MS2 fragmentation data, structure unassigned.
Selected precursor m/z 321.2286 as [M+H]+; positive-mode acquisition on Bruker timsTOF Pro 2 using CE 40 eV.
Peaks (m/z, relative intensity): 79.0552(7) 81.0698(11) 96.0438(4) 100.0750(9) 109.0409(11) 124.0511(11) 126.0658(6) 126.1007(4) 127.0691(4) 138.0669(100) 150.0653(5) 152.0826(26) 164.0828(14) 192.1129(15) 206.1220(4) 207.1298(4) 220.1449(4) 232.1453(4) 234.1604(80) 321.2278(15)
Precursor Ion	C17H29N4O2+
Neutral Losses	C4H9NO (morpholine) to 234.1604
Diagnostic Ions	100.0750 = methylene-morpholinium
Formula	C17H28N4O2
Groups	methoxy; tertiary amine; aniline nitrogen; piperidine; morpholine; pyrimidine
Smiles	COc1ccnc(N2CCC(CCCN3CCOCC3)CC2)n1
